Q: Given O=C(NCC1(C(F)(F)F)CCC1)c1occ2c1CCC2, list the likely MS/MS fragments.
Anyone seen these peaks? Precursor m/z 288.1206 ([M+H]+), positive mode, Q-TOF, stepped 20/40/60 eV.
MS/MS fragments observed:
288.122,100.0
135.045,81.4
77.040,12.0
268.115,10.5
97.046,8.1
152.071,2.9
79.055,2.4
164.071,2.2
CCS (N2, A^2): 160.1
